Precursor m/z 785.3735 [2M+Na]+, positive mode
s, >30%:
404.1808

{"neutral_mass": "381.1913", "formula": "C19H23N7O2", "instrument": "Bruker timsTOF Pro 2", "collision_energy": "20 eV", "ccs": "268.0"}
